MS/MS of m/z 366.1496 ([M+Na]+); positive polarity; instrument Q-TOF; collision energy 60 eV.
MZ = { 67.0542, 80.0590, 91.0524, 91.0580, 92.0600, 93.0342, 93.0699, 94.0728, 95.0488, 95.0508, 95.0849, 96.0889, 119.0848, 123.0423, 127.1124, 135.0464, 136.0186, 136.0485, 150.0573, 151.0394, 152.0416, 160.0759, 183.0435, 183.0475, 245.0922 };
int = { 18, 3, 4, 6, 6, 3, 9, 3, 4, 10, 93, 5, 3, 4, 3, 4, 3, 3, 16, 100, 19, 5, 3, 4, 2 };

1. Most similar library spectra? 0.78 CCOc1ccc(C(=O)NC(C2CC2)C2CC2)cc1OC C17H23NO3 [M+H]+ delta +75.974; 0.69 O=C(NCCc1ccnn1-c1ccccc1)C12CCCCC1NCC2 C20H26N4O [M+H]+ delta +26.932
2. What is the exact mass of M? 343.1595
3. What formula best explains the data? C17H23F2NO4
4. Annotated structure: COc1ccc(C(=O)NCC2(OC)CCCCC2)c(OC(F)F)c1
